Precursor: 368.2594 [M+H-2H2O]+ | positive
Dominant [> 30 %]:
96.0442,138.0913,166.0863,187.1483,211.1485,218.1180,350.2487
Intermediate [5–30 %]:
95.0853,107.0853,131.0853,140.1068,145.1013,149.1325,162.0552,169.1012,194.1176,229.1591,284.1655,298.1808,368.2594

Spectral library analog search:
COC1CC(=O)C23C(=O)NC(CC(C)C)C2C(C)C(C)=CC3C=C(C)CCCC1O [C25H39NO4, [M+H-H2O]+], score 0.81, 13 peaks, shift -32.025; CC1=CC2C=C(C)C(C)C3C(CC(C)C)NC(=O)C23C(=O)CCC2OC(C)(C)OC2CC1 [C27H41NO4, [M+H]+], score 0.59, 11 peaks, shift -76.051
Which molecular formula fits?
C24H37NO4
Fragment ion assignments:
218.1180 C13H16NO2+; 211.1485 C16H19+; 96.0442 C5H6NO+
Which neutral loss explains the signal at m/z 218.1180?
C11H18
Structural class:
Isoindolines
Tentative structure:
COC1CC(=O)C23C(=O)NC(CC(C)C)C2C(C)C(C)=CC3C=C(C)CCC1O
Instrument:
Orbitrap ID-X
Which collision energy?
NCE 30
